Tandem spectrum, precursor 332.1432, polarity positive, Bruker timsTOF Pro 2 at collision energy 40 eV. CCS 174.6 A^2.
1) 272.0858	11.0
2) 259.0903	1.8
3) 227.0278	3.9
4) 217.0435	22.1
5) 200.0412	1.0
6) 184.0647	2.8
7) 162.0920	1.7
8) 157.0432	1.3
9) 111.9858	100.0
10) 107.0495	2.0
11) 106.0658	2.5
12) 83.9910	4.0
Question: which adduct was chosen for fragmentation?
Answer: [M+H]+
Question: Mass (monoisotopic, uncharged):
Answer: 331.1354
Question: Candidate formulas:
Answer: C17H21N3O2S (+1.4 ppm), C11H23F2N3O4S (-5.5 ppm), C10H21F3N5O2P (-7.8 ppm); 51 CHNOPSFCl formulas within 10 ppm
Question: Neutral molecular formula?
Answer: C17H21N3O2S
Question: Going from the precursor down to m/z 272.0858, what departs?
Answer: C3H8O
Question: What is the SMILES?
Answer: CC(C)N(C(=O)c1cscn1)c1ccc(CC(=O)N(C)C)cc1
